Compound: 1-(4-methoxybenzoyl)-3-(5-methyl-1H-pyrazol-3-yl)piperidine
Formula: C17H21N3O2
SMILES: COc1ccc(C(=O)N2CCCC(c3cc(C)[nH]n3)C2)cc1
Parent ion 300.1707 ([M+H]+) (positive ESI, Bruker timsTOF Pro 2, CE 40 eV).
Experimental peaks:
m/z RA Annotation
135.0445 100 C8H7O2+
107.0492 9 C7H7O+
77.0385 9 C6H5+
92.0257 3
